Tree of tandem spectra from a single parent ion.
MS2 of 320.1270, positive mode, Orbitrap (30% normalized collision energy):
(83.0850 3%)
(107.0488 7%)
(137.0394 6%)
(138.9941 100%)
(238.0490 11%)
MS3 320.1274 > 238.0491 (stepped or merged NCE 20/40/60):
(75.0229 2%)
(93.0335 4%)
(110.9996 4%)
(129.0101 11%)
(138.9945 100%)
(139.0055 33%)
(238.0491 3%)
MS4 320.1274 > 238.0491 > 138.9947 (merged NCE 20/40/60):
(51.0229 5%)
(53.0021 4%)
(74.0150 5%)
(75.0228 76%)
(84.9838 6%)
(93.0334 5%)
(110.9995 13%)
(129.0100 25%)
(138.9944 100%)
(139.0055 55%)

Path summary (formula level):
C15H19ClN5O+ -(C6H10)-> C9H9ClN5O+ -(C2H5N5)-> C7H4ClO+
{"adduct": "[M+H]+", "formula": "C15H18ClN5O", "smiles": "O=C(NCc1nnnn1C1CCCCC1)c1ccccc1Cl"}
